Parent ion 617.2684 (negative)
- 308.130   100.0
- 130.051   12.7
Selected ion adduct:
[2M-H]-
Provide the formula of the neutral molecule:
C16H20FNO4
Note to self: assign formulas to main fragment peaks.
308.130 C16H19FNO4-, 130.051 C5H8NO3-
What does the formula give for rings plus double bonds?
7
Structure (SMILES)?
CC(CC(=O)N1CCOC(C(=O)O)C1)Cc1cccc(F)c1
MS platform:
Bruker timsTOF Pro 2
Which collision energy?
20/40/60 eV combined
Collision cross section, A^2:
238.8
